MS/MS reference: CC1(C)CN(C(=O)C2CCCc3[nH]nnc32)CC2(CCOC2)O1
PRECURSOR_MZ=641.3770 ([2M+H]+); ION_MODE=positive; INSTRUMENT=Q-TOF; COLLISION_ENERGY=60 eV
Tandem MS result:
83.050; 43 [C5H7O+] / 84.081; 8 [C5H10N+] / 85.064; 4 / 94.066; 5 [C6H8N+] / 122.062; 8 [C7H8NO+] / 122.071; 7 [C6H8N3+] / 136.113; 4 [C9H14N+] / 154.123; 21 [C9H16NO+] / 154.137; 3 / 168.076; 3 / 172.134; 5 / 221.140; 8 / 233.141; 6 [C12H17N4O+] / 249.134; 6 / 293.186; 4 / 303.182; 82 / 321.193; 100
Collision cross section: 244.2
